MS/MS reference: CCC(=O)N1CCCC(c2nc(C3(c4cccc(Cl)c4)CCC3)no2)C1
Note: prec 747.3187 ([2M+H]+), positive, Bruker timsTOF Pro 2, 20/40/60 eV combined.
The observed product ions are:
190.0410 16
233.1117 7
374.1626 100
CCS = 249.9
